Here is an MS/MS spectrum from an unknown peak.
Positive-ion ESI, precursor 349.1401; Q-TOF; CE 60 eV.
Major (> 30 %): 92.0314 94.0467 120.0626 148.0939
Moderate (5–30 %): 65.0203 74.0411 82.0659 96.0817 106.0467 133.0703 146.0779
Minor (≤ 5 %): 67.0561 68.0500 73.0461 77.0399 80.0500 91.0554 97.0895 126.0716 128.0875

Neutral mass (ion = [M+H]+): 349.1401 - 1.0073 = 348.1328 Da.
Of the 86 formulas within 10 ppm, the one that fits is C15H22F2N2O3S (+2.6 ppm, RDBE 5).
So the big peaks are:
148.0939 C7H12F2N+, loss of C8H11NO3S
146.0779 C7H10F2N+, loss of C8H13NO3S
120.0626 C5H8F2N+, loss of C10H15NO3S
96.0817 C6H10N+, loss of C9H13F2NO3S
94.0467 C3H6F2N+, loss of C12H17NO3S
92.0314 C3H4F2N+, loss of C12H19NO3S
82.0659 C5H8N+, loss of C10H15F2NO3S
74.0411 C3H5FN+, loss of C12H18FNO3S
65.0203 C2H3F2+, loss of C13H20N2O3S
Fragment-to-structure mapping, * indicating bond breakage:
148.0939 *C1CCN(CC(F)F)CC1
146.0779 *C1CCN(CC(F)F)CC1
96.0817 *CN1CCC(*)CC1
82.0659 *C1CCN(*)CC1
Final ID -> CCOc1cccc(S(=O)(=O)NC2CCN(CC(F)F)CC2)c1 | C15H22F2N2O3S
Remember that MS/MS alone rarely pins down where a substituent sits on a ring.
